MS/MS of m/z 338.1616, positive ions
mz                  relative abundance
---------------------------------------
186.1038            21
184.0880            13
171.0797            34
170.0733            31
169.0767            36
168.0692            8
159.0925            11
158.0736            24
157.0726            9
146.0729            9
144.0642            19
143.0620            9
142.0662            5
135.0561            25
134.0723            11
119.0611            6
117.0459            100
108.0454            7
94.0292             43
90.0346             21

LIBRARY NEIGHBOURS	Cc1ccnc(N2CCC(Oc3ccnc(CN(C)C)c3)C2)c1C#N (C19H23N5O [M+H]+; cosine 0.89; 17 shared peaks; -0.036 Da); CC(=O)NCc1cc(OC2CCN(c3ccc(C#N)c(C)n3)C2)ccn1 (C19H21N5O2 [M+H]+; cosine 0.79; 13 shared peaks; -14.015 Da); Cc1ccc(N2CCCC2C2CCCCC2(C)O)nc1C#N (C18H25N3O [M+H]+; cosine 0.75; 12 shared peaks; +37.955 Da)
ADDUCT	[M+H]+
NEUTRAL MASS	337.1539
FORMULA	C18H19N5O2
SMILES	CNC(=O)c1cc(OC2CCN(c3nccc(C)c3C#N)C2)ccn1
NAME	4-{[1-(3-cyano-4-methylpyridin-2-yl)pyrrolidin-3-yl]oxy}-N-methylpyridine-2-carboxamide
INSTRUMENT	Bruker timsTOF Pro 2
COLLISION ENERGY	60 eV
CCS	178.7
